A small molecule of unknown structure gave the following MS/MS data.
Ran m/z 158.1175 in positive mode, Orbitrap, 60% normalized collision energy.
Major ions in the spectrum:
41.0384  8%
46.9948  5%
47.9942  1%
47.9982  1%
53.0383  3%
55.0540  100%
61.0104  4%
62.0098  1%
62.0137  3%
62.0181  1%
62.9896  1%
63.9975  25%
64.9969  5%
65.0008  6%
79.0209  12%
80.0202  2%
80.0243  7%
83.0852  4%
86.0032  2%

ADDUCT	[M+H]+
FRAGMENTS	83.0852 C6H11+, 55.0540 C4H7+, 41.0384 C3H5+
NEUTRAL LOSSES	C2H5NO2 (glycine) to 83.0852
FORMULA	C8H15NO2
GROUPS	carboxylic acid, secondary amine
SMILES	O=C(O)CNC1CCCCC1
NAME	N-cyclohexylglycine
